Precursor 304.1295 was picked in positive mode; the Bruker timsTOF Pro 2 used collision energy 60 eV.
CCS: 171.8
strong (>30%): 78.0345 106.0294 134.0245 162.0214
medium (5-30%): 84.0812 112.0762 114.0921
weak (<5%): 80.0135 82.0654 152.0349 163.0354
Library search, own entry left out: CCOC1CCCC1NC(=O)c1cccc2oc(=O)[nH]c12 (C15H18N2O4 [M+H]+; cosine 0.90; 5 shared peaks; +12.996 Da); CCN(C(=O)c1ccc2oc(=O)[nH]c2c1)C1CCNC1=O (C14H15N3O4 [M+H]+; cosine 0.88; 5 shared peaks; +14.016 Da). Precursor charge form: [M+H]+. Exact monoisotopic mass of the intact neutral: 303.1219. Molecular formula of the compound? C15H17N3O4. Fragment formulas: 134.0245 C7H4NO2+, 112.0762 C6H10NO+, 106.0294 C6H4NO+, 84.0812 C5H10N+, 78.0345 C5H4N+. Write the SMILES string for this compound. CNC(=O)C1CCCN(C(=O)c2ccc3oc(=O)[nH]c3c2)C1.
